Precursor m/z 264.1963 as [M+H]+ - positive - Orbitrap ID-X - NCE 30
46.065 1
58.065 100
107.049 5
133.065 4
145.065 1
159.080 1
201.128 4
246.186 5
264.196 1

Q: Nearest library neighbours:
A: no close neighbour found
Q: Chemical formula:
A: C16H25NO2
Q: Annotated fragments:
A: 246.186 C16H24NO+; 201.128 C14H17O+; 133.065 C9H9O+; 107.049 C7H7O+; 58.065 C3H8N+
Q: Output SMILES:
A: N(C)(C)CC(c1ccc(O)cc1)C1(O)CCCCC1
Q: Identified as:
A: Desvenlafaxine
